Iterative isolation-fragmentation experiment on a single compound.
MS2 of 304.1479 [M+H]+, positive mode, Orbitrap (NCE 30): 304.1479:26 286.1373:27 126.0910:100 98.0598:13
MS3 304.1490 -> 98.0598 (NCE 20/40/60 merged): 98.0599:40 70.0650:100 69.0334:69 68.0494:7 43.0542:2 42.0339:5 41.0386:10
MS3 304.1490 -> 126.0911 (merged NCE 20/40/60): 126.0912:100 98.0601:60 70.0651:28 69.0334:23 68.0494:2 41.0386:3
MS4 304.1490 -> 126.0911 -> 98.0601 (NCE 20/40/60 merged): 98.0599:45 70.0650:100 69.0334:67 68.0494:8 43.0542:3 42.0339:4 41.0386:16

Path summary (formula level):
C16H22N3OS+ -(C11H14N2S)-> C5H8NO+
C16H22N3OS+ -(C9H10N2S)-> C7H12NO+ -(C2H4)-> C5H8NO+
Formula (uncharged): C16H21N3OS
Annotation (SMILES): CCc1cccc2sc(NCCCN3CCCC3=O)nc12
